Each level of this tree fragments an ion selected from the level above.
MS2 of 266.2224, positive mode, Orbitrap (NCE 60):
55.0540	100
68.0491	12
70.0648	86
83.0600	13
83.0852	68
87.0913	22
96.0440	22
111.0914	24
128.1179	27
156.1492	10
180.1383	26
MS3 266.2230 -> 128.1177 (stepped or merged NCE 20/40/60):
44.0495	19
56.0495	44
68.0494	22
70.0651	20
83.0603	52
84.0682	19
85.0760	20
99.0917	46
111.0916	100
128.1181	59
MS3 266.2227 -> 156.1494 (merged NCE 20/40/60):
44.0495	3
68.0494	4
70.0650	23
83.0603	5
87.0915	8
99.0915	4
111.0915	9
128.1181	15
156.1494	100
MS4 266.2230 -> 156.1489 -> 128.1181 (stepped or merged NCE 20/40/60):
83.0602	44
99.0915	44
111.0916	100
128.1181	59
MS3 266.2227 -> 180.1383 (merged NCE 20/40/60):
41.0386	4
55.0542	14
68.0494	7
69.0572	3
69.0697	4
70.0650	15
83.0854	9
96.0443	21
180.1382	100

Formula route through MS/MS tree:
C15H28N3O+ -(C9H14O)-> C6H14N3+
C15H28N3O+ -(C7H10O)-> C8H18N3+ -(C2H4)-> C6H14N3+
C15H28N3O+ -(C4H10N2)-> C11H18NO+
Ion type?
[M+H]+
Based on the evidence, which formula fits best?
C15H27N3O
Identify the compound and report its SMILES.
C1CCC(CC(=O)N2CCC(N3CCNCC3)C2)C1
